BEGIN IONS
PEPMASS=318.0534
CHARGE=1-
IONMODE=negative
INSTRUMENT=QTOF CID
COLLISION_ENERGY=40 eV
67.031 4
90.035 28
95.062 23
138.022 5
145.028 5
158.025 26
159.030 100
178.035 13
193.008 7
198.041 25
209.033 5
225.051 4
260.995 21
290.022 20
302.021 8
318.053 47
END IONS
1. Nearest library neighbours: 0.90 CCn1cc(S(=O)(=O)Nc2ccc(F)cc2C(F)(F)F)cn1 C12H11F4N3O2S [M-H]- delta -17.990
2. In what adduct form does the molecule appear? [M-H]-
3. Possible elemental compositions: C11H15Cl2N5O2 (+1.2 ppm), C12H12F3N3O2S (+1.4 ppm), C16H14ClNO4 (-1.4 ppm), C17H15ClFNS (+2.8 ppm), C11H11F2N3O6 (-2.9 ppm); 74 CHNOPSFCl formulas within 10 ppm
4. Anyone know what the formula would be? C12H12F3N3O2S
5. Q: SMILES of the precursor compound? CCn1cc(S(=O)(=O)Nc2ccccc2C(F)(F)F)cn1
